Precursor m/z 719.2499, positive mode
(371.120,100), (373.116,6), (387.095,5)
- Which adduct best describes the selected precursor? [2M+Na]+
- Monoisotopic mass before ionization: 348.1308
- Which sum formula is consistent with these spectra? C18H21FN2O2S
- Which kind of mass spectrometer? Bruker timsTOF Pro 2
- Which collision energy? 20 eV
- CCS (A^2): 248.1
